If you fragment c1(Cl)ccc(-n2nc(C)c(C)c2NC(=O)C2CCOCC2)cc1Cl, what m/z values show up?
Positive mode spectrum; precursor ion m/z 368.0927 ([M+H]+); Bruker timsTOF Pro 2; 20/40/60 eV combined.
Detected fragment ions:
<peaks>
179.0389 (int. 7)
180.0455 (int. 11)
188.0037 (int. 4)
197.9880 (int. 6)
199.9903 (int. 3)
200.9984 (int. 3)
256.0411 (int. 77) <C11H12Cl2N3+>
368.0930 (int. 100) <C17H20Cl2N3O2+>
</peaks>
